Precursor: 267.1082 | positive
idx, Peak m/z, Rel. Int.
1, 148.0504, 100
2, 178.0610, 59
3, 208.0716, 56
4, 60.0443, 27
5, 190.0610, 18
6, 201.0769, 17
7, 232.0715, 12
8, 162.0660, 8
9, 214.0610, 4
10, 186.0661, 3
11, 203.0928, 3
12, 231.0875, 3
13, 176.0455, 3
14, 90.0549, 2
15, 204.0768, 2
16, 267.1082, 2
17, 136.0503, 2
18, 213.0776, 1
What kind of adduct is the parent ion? [M+H]+. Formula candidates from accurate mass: C9H16F2N4OS (-1.4 ppm), C13H21Cl2F (+1.8 ppm), C11H14N4O4 (-2.2 ppm), C11H20ClFN2S (-4.0 ppm); 9 CHNOPSFCl formulas within 5 ppm. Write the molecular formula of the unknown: C11H14N4O4. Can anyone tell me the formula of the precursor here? C11H15N4O4+. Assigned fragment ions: 208.0716 C9H10N3O3+, 190.0610 C9H8N3O2+, 178.0610 C8H8N3O2+, 148.0504 C7H6N3O+, 60.0443 C2H6NO+. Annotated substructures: alcohol; secondary amine; pyrrolidine; pyrimidine. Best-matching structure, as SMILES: O=c1nc[nH]c2c(C3NC(CO)C(O)C3O)c[nH]c12. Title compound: Forodesine. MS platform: Orbitrap ID-X. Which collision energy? NCE 30%.
